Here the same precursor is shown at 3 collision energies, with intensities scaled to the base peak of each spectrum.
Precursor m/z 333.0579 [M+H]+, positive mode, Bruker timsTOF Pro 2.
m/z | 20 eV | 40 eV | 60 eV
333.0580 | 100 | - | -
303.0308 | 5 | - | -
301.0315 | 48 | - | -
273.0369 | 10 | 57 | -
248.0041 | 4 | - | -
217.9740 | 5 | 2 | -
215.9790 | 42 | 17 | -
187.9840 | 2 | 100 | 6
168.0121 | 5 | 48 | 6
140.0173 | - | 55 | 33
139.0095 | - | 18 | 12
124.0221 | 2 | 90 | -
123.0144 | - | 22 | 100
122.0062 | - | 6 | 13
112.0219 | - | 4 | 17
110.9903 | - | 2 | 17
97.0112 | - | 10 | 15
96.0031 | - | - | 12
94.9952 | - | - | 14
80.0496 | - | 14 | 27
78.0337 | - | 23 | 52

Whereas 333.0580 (C12H17N2O5S2+) is the most intense fragment under gentle conditions, 123.0144 (C6H5NS+) prevails under harsh ones.
formula: C12H16N2O5S2
smiles: COC(=O)CSc1ccc(S(=O)(=O)N2CCOCC2)cn1
name: methyl 2-{[5-(morpholine-4-sulfonyl)pyridin-2-yl]sulfanyl}acetate
